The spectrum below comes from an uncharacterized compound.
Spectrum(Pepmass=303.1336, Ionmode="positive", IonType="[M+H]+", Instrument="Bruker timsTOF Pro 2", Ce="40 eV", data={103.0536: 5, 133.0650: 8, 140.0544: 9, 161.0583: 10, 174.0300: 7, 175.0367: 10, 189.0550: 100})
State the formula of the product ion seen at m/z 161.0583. C10H9O2+
Which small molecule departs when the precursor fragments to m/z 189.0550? C5H10N2O
Identify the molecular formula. C16H18N2O4
Assigned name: 1-(5-methoxy-2-methyl-1-benzofuran-3-carbonyl)-1,4-diazepan-5-one
Suggested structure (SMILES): COc1ccc2oc(C)c(C(=O)N3CCNC(=O)CC3)c2c1
